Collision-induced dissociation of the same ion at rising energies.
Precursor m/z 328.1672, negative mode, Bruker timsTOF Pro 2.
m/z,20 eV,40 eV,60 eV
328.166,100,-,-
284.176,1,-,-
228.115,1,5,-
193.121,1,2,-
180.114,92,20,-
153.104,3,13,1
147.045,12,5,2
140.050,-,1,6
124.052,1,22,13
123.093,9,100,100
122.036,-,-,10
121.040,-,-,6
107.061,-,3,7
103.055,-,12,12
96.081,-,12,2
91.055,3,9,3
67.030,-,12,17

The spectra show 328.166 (C18H22N3O3-) as the strongest signal at low energy, with 123.093 (C7H11N2-) taking its place at high energy.
Q: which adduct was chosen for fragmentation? [M-H]-. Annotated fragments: 180.114 C9H14N3O-; 153.104 C8H13N2O-; 147.045 C9H7O2-; 124.052 C5H6N3O-; 123.093 C7H11N2-; 103.055 C8H7-; 67.030 C3H3N2-. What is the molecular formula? C18H23N3O3. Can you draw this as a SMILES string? CN(C(=O)c1cnn(C(C)(C)C)c1)C(Cc1ccccc1)C(=O)O.
